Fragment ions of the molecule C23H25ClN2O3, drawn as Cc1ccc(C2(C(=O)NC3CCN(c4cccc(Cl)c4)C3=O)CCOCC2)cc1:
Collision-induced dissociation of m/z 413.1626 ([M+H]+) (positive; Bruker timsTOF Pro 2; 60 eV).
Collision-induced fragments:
91.055  19 [C7H7+]
105.070  79 [C8H9+]
117.071  100 [C9H9+]
119.087  55 [C9H11+]
131.086  37 [C10H11+]
140.027  25 [C7H7ClN+]
142.078  21 [C11H10+]
145.102  48 [C11H13+]
Collision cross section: 204.5
